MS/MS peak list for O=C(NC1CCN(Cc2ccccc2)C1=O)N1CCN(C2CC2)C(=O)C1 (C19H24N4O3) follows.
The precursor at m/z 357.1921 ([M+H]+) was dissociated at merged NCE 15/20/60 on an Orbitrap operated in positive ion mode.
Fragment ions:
         质荷比     相对强度 [%]           归属
--------------------------------------
    357.1916         25.0  C19H25N4O3+
    217.0970         42.4  C12H13N2O2+
    141.1020         85.2    C7H13N2O+
    139.0862          7.4    C7H11N2O+
    139.0498          2.7    C6H7N2O2+
    113.1070         39.9     C6H13N2+
     96.0803          3.1      C6H10N+
     91.0538        100.0        C7H7+
     84.0803         11.7      C5H10N+
     84.0678          2.0      C4H8N2+
     82.0647          2.5       C5H8N+
     70.0647          4.6       C4H8N+
     58.0648          8.5       C3H8N+
     56.0492          4.0       C3H6N+
     42.0337          2.7       C2H4N+
